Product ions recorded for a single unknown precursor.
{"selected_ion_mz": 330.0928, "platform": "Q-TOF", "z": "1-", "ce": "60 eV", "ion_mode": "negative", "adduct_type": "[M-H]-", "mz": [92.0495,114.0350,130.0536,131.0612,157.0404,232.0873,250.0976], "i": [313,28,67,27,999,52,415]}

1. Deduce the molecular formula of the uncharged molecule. C16H17N3O3S
2. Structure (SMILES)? c1(C(=O)Nc2cccc3c2CCN3S(C)(=O)=O)ccc(C)nc1
